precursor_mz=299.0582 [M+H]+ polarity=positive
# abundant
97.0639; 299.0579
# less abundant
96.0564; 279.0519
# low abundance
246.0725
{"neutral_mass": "298.0500", "formula": "C12H9F3N4S", "neutral_losses": "FH (hydrogen fluoride) to 279.0519", "smiles": "c1nnc(CSc2ccc(C#N)c(C(F)(F)F)c2)n1C", "instrument": "Bruker timsTOF Pro 2", "collision_energy": "20/40/60 eV combined", "ccs": "164.5"}
